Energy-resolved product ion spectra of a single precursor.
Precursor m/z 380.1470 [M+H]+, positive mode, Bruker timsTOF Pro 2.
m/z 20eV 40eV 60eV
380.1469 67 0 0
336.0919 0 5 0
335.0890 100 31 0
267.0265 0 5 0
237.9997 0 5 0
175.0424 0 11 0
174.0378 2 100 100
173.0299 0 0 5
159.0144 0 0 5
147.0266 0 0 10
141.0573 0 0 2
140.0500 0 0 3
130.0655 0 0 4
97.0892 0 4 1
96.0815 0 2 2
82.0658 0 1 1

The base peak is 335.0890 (C16H19N2O2S2+) when the collision energy is low and 174.0378 (C10H8NS+) when it is high.
Identify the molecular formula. C18H25N3O2S2
Proposed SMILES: C1CN(S(=O)(=O)c2cccc(-c3nc(C)cs3)c2)CCC1CNCC
